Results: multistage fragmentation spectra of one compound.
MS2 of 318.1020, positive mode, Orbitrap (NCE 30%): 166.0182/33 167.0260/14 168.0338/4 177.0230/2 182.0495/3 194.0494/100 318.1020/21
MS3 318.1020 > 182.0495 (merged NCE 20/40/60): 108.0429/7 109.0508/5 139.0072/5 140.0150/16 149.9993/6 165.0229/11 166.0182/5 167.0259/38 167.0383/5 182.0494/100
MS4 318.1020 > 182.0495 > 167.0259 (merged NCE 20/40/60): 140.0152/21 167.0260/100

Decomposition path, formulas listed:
C14H16N5O2S+ -(C8H8O2)-> C6H8N5S+ -(CH3)-> C5H5N5S+
Adduct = [M+H]+
Formula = C14H15N5O2S
Class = Organoheterocyclic compounds > Imidazopyrimidines
Smiles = COc1ccccc1OCCSc1nc2ncnc(N)c2[nH]1
